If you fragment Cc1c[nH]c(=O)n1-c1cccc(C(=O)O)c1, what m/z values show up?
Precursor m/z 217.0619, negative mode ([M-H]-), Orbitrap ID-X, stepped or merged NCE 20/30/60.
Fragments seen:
LARGE [>30%]: 97.0403 / 173.0717 | MEDIUM [5-30%]: 69.0453 / 217.0615 | SMALL [<5%]: 41.9982
